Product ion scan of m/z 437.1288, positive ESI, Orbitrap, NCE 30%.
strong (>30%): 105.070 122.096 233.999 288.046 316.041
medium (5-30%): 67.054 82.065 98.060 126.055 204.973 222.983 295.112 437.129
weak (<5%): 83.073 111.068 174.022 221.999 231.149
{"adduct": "[M+H]+", "formula": "C21H25ClN2O4S", "fragments": "316.041 C13H15ClNO4S+, 288.046 C12H15ClNO3S+, 233.999 C8H9ClNO3S+", "class": "Benzenoids > Benzene and substituted derivatives", "smiles": "COc1ccc(Cl)cc1S(=O)(=O)N1CCC(C(=O)NCCc2ccccc2)CC1"}
